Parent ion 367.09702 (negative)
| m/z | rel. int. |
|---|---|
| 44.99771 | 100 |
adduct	[M+HCOO]-
formula	C15H18N2O4S
smiles	CNC(=O)C1CCCN(S(=O)(=O)c2cccc3ccoc23)C1
instrument	Orbitrap ID-X
collision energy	NCE 60
